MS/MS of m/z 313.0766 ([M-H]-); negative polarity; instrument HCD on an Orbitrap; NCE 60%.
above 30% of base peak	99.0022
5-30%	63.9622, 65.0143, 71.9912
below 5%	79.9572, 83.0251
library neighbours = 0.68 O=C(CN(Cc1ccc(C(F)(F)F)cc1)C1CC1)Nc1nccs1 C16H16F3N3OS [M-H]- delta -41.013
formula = C15H14N4O2S
fragments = 99.0022 C3H3N2S-; 65.0143 C3HN2-
smiles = c1ccccc1-c1noc(CCCC(=O)Nc2nccs2)n1
